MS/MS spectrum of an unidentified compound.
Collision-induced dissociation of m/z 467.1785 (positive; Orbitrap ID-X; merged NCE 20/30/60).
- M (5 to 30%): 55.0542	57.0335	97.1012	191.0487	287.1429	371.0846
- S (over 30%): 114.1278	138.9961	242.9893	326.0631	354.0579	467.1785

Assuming [M+H]+, what neutral mass results? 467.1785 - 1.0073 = 466.1712 Da.
My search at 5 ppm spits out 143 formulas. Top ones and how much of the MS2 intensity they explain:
C19H30ClF2N4O3P 0.0 ppm, 100%
C21H27F5N2O2S -0.3 ppm, 100%
C19H24F2N8O2S +0.3 ppm, 100%
C21H30N4O4S2 +0.8 ppm, 100%
C18H26ClF3N6O3 +1.1 ppm, 100%
Result: C21H30N4O4S2 (+0.8 ppm, RDBE 9). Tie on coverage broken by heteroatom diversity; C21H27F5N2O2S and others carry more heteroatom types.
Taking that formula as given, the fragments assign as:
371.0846 C14H19N4O4S2+, loss of C7H12
354.0579 C14H16N3O4S2+, loss of C7H15N
242.9893 C8H7N2O3S2+, loss of C13H24N2O
191.0487 C6H11N2O3S+, loss of C15H20N2OS
114.1278 C7H16N+, loss of C14H15N3O4S2
Substructure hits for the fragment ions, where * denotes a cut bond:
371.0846 *NC(=O)C1CCCN(S(=O)(=O)c2cc(-c3noc(CC)n3)cs2)C1
354.0579 *C(=O)C1CCCN(S(=O)(=O)c2cc(-c3noc(CC)n3)cs2)C1
242.9893 *S(=O)(=O)c1cc(-c2noc(CC)n2)cs1
191.0487 *NC(=O)C1CCCN(S(*)(=O)=O)C1
Top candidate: 1-{[4-(5-ETHYL-1,2,4-OXADIAZOL-3-YL)THIOPHEN-2-YL]SULFONYL}-N-(4-METHYLCYCLOHEXYL)PIPERIDINE-3-CARBOXAMIDE, C21H30N4O4S2, SMILES CCc1nc(-c2csc(S(=O)(=O)N3CCCC(C(=O)NC4CCC(C)CC4)C3)c2)no1
What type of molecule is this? Piperidines / Piperidinecarboxylic acids and derivatives
